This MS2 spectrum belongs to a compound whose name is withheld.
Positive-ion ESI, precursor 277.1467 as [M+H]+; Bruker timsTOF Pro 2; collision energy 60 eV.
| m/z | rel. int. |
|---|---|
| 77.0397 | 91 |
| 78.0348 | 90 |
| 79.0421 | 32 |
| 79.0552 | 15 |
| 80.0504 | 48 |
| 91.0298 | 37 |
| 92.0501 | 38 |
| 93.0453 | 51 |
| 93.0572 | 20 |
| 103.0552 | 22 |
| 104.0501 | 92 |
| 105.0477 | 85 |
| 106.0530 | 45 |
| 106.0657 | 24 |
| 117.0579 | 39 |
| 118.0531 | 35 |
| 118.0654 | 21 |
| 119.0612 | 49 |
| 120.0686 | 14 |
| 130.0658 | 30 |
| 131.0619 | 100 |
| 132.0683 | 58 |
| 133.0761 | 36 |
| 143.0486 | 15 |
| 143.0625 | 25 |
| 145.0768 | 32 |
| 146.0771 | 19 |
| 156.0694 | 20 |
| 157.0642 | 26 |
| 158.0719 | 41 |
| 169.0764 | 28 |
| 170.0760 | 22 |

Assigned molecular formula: C14H17FN4O. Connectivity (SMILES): Cc1cnn(-c2cccc(N3CCOC(CF)C3)n2)c1. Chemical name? 2-(fluoromethyl)-4-[6-(4-methyl-1H-pyrazol-1-yl)pyridin-2-yl]morpholine.
